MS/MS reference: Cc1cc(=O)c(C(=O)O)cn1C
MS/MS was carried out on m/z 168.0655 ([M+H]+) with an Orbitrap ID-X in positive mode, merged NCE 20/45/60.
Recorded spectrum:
168.065:100[C8H10NO3+] 67.018:17 53.038:12 56.049:9 106.065:9[C7H8N+] 122.060:7[C7H8NO+] 94.065:7[C6H8N+] 42.034:5
